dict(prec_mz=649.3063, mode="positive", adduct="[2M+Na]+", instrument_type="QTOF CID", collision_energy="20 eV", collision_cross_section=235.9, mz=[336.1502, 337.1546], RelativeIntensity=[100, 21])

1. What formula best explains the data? C18H20FN3O
